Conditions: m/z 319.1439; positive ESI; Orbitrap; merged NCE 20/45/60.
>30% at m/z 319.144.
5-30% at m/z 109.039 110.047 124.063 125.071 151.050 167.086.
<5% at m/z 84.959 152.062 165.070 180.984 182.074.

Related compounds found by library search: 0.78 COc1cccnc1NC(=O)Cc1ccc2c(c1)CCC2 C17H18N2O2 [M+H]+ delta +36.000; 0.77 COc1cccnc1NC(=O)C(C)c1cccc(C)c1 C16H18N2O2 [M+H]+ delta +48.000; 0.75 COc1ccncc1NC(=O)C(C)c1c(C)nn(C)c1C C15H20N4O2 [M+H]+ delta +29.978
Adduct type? [M+H]+
Monoisotopic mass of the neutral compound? 318.1368
Top-ranked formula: C20H18N2O2
What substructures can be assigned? amide; methoxy; benzene ring; pyridine
Substance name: N-(6-methoxypyridin-3-yl)-2,2-diphenylacetamide
Which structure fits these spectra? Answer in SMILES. COc1ccc(NC(=O)C(c2ccccc2)c2ccccc2)cn1
